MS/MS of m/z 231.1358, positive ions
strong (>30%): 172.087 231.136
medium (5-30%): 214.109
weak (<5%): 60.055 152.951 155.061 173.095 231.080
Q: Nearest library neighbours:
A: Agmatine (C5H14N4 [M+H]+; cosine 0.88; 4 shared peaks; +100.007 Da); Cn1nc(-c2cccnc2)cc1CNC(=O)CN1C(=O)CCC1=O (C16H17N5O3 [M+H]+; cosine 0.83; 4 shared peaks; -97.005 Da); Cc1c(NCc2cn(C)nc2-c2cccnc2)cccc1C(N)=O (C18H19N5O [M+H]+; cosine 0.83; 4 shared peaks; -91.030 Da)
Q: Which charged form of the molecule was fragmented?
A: [M+H]+
Q: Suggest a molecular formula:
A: C11H14N6
Q: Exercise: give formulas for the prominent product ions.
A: 214.109 C11H12N5+; 172.087 C10H10N3+
Q: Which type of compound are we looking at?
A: Benzenoids > Indanes
Q: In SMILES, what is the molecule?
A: N=C(N)c1cccc2c1CCC2=NN=C(N)N
Q: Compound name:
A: Sardomozide
Q: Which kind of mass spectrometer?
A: Orbitrap ID-X
Q: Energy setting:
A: 15% (normalized)
